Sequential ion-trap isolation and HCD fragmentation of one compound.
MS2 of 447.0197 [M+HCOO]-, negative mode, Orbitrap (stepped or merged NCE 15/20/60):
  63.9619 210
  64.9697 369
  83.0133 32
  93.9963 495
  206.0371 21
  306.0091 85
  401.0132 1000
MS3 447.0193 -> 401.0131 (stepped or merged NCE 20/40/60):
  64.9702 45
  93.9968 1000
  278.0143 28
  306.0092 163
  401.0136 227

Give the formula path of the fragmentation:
C17H17Cl2N2O6S- -(CH2O2)-> C16H15Cl2N2O4S-
What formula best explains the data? C16H16Cl2N2O4S. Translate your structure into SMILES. CNS(=O)(=O)c1cc(C(=O)N2CCc3c(Cl)cc(Cl)cc3C2)c(C)o1.
